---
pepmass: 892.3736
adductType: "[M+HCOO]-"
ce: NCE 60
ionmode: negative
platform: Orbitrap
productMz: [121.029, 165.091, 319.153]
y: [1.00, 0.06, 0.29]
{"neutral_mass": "847.3779", "precursor_ion": "C47H58NO16-", "fragments": "319.153 C18H23O5-; 165.091 C10H13O2-; 121.029 C7H5O2-", "formula": "C46H57NO14", "rdbe": "19", "class": "Lipids and lipid-like molecules / Prenol lipids", "groups": "ester; amide; ketone; alcohol; benzene ring", "name": "Taxol C", "smiles": "CCCCCC(=O)NC(c1ccccc1)C(O)C(=O)OC1CC2(O)C(OC(=O)c3ccccc3)C3C4(OC(C)=O)COC4CC(O)C3(C)C(=O)C(OC(C)=O)C(=C1C)C2(C)C", "reported_from": "Taxus cuspidata, Taxus baccata, Taxus wallichiana, Taxus canadensis"}
